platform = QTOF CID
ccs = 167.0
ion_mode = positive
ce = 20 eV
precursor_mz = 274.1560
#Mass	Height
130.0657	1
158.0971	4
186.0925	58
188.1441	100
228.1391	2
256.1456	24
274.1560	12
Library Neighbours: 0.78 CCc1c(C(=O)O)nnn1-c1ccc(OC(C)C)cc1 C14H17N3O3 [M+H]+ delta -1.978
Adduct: [M+H]+
Neutral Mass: 273.1477
Candidate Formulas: C7H21ClFN7O (+2.6 ppm), C15H19N3O2 (+3.6 ppm), C9H21F2N3O4 (-4.7 ppm), C12H23ClF3N (+5.9 ppm), C10H19F4N3O (+8.4 ppm); 14 CHNOPSFCl formulas within 10 ppm
Formula: C15H19N3O2
Fragments: 256.1456 C15H18N3O+
Groups: carboxylic acid; benzene ring
Smiles: CCCc1c(C(=O)O)nnn1-c1cccc(C(C)C)c1
